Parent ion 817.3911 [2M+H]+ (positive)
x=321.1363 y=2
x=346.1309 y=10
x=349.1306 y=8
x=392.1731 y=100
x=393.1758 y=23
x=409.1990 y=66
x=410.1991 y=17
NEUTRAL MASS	408.1910
FORMULA	C21H24N6O3
FRAGMENTS	409.1990 C21H25N6O3+, 392.1731 C21H22N5O3+, 349.1306 C19H17N4O3+, 346.1309 C19H16N5O2+
SMILES	CCNC(=O)c1cccc(NC(=O)CCc2c(C)nc3c(C(N)=O)cnn3c2C)c1
INSTRUMENT	Bruker timsTOF Pro 2
COLLISION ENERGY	stepped 20/40/60 eV
CCS	267.6
